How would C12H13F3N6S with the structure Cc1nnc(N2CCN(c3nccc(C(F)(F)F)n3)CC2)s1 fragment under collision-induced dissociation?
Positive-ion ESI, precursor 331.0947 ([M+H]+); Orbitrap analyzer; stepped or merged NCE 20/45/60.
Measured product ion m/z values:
42.034, 2 = C2H4N+
71.990, 2
74.006, 3
99.001, 10 = C3H3N2S+
142.043, 31 = C5H8N3S+
169.045, 3
170.052, 4 = C7H6F2N3+
190.059, 39 = C7H7F3N3+
216.074, 15 = C9H9F3N3+
288.053, 2 = C10H9F3N5S+
331.095, 100 = C12H14F3N6S+
